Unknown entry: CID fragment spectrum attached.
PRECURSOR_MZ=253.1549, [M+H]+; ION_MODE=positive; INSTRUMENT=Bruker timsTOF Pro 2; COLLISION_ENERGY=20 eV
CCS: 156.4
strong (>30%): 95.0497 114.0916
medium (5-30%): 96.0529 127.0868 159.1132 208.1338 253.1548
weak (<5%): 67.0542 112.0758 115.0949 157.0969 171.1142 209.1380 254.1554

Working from [M+H]+: M = 253.1549 - 1.0073 = 252.1476 Da.
Mass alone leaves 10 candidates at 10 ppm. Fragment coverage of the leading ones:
C13H20N2O3 +0.9 ppm, 91%
C10H21FN2O4 -3.6 ppm, 25%
C7H21N6O2P +5.0 ppm, 80%
Record: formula C13H20N2O3; mass accuracy +0.9 ppm; RDBE 5; chosen by fragment support.
My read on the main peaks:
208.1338 C12H18NO2+, loss of formamide (or NH3 + CO) (CH3NO)
159.1132 C7H15N2O2+, loss of C6H6O
127.0868 C6H11N2O+, loss of C7H10O2
114.0916 C6H12NO+, loss of C7H9NO2
95.0497 C6H7O+, loss of C7H14N2O2
Fragment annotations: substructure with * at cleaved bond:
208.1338 *C1(COC)CCCN1Cc1occc1C
159.1132 *N1CCCC1(COC)C(N)=O
114.0916 *N1CCCC1(*)COC
95.0497 *Cc1occc1C
The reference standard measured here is 2-(methoxymethyl)-1-[(3-methylfuran-2-yl)methyl]pyrrolidine-2-carboxamide, C13H20N2O3, COCC1(C(N)=O)CCCN1Cc1occc1C.
Because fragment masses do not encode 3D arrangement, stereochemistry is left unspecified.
